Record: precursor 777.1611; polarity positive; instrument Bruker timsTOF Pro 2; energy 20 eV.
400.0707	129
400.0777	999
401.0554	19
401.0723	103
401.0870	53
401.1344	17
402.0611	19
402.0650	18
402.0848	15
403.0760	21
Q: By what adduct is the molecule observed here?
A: [2M+Na]+
Q: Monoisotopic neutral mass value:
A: 377.0868
Q: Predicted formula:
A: C17H19N3O3S2
